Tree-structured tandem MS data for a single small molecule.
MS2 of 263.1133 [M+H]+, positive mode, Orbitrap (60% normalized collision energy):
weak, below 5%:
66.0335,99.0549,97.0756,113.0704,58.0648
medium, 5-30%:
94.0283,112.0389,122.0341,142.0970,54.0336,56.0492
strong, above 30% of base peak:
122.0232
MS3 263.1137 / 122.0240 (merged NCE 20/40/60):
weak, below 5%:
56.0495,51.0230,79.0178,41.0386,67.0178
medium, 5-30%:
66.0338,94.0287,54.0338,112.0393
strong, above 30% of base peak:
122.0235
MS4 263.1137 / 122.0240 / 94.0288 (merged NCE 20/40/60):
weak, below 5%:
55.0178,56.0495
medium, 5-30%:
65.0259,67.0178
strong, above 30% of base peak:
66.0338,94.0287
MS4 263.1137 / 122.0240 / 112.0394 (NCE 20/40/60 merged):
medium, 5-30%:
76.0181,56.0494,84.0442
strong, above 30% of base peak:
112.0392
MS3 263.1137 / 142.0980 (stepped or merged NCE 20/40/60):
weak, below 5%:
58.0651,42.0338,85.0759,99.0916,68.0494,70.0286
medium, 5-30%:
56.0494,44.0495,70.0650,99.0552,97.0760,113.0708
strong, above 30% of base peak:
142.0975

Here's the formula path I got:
C12H15N4O3+, minus C6H11N3O gives C6H4NO2+, minus CO gives C5H4NO+
C12H15N4O3+, minus C6H3NO2 gives C6H12N3O+
FORMULA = C12H14N4O3
SMILES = C12CNC(=O)N1CCN(C(=O)c1ccc(=O)[nH]c1)C2
